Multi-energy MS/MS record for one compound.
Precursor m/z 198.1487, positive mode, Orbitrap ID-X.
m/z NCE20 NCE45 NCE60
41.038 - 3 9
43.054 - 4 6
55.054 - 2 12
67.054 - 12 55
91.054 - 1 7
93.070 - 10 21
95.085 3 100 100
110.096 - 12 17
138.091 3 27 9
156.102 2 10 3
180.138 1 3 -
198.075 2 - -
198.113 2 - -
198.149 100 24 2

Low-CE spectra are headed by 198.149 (C11H20NO2+); high-CE spectra are headed by 95.085 (C7H11+).
By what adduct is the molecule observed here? [M+H]+. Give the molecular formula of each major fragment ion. 156.102 C8H14NO2+; 138.091 C8H12NO+; 110.096 C7H12N+; 95.085 C7H11+; 93.070 C7H9+; 67.054 C5H7+; 55.054 C4H7+. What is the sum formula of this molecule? C11H19NO2. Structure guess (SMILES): CC(C)N1C2CCC1CC(C(=O)O)C2.
